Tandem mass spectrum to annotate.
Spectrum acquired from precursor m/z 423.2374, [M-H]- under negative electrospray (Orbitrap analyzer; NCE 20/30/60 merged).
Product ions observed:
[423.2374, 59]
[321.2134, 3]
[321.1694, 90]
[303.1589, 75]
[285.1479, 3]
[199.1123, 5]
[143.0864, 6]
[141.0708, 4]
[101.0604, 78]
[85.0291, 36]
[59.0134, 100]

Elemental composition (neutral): C23H36O7
In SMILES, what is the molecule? CCC(C)C(=O)OC1CC(O)C=C2C=CC(C)C(CCC(O)CC(O)CC(=O)O)C21
So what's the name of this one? pravastatin
source_family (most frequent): Trichocomaceae
